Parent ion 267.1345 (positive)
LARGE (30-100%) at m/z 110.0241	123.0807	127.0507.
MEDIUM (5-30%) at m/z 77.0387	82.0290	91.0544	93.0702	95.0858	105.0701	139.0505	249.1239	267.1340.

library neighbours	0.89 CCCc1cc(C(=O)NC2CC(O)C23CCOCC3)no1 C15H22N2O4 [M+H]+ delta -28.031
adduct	[M+H]+
neutral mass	266.1267
formula	C13H18N2O4
rdbe	6
smiles	Cc1nc(C(=O)NC2CC(O)C23CCOCC3)co1
instrument	Bruker timsTOF Pro 2
collision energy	20/40/60 eV combined
ccs	157.2
